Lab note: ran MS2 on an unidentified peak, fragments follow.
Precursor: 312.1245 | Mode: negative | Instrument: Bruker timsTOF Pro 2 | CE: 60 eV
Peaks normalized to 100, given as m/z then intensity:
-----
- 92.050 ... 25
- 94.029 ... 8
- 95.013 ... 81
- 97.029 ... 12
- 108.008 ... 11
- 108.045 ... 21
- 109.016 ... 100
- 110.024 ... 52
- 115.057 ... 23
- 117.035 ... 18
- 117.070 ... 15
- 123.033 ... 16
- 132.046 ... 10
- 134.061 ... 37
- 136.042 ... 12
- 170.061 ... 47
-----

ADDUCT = [M-H]-
FORMULA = C18H19NO4
SMILES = O=C(O)c1ccc(C(=O)N2CCCC2CCc2ccccc2)o1
NAME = 5-[2-(2-phenylethyl)pyrrolidine-1-carbonyl]furan-2-carboxylic acid
